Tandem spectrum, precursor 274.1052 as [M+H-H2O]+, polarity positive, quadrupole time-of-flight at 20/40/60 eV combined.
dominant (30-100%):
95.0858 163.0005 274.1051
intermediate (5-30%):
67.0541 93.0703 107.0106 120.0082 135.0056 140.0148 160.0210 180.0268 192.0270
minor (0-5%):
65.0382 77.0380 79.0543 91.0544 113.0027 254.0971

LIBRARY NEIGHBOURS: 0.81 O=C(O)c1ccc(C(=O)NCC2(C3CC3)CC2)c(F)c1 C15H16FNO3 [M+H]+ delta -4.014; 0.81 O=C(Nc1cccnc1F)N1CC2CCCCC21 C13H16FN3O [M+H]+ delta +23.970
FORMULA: C13H16F3NO3
GROUPS: amide; alcohol; furan; trifluoromethyl
SMILES: O=C(NCC1CCCCC1O)c1ccoc1C(F)(F)F
